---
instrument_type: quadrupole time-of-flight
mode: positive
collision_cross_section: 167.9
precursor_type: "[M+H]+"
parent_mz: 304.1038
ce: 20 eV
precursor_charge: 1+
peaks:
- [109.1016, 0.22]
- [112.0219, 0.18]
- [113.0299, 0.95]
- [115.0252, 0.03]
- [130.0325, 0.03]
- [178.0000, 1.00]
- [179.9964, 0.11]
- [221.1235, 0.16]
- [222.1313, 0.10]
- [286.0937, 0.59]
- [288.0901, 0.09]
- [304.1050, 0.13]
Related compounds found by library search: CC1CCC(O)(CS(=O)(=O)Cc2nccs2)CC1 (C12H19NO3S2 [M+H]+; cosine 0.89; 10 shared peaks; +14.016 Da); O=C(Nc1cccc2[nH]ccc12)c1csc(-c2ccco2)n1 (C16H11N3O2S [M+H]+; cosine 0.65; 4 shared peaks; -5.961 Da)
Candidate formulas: C13H21NO3S2 (+0.8 ppm), C14H9N9 (-5.2 ppm), C10H20ClF2N3OS (-6.1 ppm), C12H18ClN3O4 (-6.8 ppm), C11H12F3N5O2 (+7.3 ppm); 42 CHNOPSFCl formulas within 10 ppm
Chemical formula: C13H21NO3S2
Formula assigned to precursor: C13H22NO3S2+
Determine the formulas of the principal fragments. 286.0937 C13H20NO2S2+, 178.0000 C5H8NO2S2+, 113.0299 C5H7NS+, 112.0219 C5H6NS+, 109.1016 C8H13+
Tentative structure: Cc1cnc(CS(=O)(=O)CC2(O)CCC(C)CC2)s1
